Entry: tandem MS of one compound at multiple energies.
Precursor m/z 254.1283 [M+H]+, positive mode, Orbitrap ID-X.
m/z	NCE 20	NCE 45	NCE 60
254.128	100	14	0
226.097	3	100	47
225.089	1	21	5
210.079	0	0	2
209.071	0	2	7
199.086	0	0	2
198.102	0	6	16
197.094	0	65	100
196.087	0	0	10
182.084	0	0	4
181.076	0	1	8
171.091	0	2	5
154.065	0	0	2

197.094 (C12H11N3+) becomes the base peak at high energy, while 254.128 (C15H16N3O+) holds that role at low energy.
Q: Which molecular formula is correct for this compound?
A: C15H15N3O
Q: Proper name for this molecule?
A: Ethacridine
Q: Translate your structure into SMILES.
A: CCOc1ccc2nc3cc(N)ccc3c(N)c2c1
